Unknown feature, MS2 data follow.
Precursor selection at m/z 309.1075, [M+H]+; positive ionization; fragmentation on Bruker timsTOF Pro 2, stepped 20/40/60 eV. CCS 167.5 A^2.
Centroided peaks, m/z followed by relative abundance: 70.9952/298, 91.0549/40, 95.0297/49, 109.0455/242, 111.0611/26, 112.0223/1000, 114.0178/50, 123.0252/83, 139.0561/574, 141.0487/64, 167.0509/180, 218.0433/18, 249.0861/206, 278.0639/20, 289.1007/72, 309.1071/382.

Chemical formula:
C15H17FN2O2S
Best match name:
methyl 2-(4-fluorophenyl)-2-{methyl[(2-methyl-1,3-thiazol-4-yl)methyl]amino}acetate
Structure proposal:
COC(=O)C(c1ccc(F)cc1)N(C)Cc1csc(C)n1
